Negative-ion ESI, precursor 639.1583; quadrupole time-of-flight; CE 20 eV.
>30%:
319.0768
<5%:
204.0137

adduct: [2M-H]-
formula: C15H16N2O4S
smiles: C1(C(=O)O)CCN(C(=O)CC2Sc3ccccc3NC2=O)C1
